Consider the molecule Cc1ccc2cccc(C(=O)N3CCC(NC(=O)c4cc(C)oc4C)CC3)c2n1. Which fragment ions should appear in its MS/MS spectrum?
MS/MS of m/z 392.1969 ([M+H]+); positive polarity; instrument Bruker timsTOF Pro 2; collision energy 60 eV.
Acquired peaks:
Intense [30-100%]	115.0546; 142.0656 [C10H8N+]; 170.0604 [C11H8NO+]
Faint [0-5%]	123.0443 [C7H7O2+]; 140.0498 [C10H6N+]; 141.0573 [C10H7N+]
CCS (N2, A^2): 194.1
